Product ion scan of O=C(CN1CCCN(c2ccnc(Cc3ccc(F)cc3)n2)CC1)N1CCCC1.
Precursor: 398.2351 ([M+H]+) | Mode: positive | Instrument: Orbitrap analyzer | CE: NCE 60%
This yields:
strong (>30%): 84.0806 [C5H10N+] 216.0933 [C12H11FN3+] 244.1246 [C14H15FN3+] 256.1245 [C15H15FN3+]
medium (5-30%): 70.0649 [C4H8N+] 72.0806 [C4H10N+] 96.0805 [C6H10N+] 109.0447 [C7H6F+] 203.0978 230.1090 [C13H13FN3+]
weak (<5%): 42.0338 [C2H4N+] 68.0493 [C4H6N+] 69.0446 [C3H5N2+] 187.0665 [C11H8FN2+] 189.0823 [C11H10FN2+] 204.0933 [C11H11FN3+] 232.1252 [C13H15FN3+] 242.1086 [C14H13FN3+] 254.1087 [C15H13FN3+]
